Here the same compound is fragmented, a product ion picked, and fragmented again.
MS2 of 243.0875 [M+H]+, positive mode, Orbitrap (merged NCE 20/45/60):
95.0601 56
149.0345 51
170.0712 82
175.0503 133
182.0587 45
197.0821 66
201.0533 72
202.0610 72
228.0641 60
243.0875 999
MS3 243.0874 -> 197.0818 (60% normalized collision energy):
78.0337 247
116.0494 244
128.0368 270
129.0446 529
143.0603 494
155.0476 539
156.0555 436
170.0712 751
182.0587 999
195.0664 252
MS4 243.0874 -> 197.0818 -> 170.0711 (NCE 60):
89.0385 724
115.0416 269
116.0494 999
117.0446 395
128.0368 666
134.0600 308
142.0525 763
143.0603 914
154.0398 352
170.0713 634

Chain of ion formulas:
C12H11N4O2+ -(CH2O2)-> C11H9N4+ -(CHN)-> C10H8N3+
FORMULA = C12H10N4O2
SMILES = c1(C(=O)O)ccn2cc(-c3cnn(C)c3)nc2c1
